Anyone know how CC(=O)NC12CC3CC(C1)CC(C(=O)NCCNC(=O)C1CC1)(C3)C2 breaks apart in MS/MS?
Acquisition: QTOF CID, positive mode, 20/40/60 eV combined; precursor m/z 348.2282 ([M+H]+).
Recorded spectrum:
TALL (over 30%): 150.1286; 192.1391; 289.1915; 348.2291
MEDIUM (5 to 30%): 93.0706; 94.0656; 111.0926; 112.0765; 178.1239; 262.1919; 263.1784
Collision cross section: 185.4
